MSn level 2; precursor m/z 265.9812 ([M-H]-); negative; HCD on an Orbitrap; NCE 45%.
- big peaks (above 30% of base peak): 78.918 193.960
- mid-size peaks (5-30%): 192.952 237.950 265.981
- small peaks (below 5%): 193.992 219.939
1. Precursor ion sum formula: C11H9BrNO2-
2. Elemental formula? C11H10BrNO2
3. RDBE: 7
4. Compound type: Organoheterocyclic compounds > Indoles and derivatives
5. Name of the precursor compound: ethyl 6-bromo-1H-indole-3-carboxylate
6. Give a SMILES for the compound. CCOC(=O)c1c[nH]c2cc(Br)ccc12
7. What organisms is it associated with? Iotrochota purpurea
